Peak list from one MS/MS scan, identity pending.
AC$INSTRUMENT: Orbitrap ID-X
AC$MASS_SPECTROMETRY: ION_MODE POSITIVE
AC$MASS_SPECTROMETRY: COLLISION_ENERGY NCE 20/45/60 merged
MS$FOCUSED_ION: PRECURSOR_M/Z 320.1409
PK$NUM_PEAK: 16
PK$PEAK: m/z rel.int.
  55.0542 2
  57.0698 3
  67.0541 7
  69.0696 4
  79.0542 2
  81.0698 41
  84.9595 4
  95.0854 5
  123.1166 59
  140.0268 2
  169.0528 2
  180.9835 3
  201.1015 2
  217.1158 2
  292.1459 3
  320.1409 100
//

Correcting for [M+H]+, the parent compound comes out at 320.1409 - 1.0073 = 319.1336 Da.
Accurate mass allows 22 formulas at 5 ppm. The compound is C18H22ClNO2 (-0.9 ppm, 8 rings plus double bonds).
Can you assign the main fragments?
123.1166 C9H15+, loss of C9H8ClNO2
95.0854 C7H11+, loss of C11H12ClNO2
81.0698 C6H9+, loss of C12H14ClNO2
69.0696 C5H9+, loss of C13H14ClNO2
67.0541 C5H7+, loss of C13H16ClNO2
Solution: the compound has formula C18H22ClNO2 and SMILES Cc1ccc(NC(=O)C23CCC(C)(C(=O)C2)C3(C)C)cc1Cl.
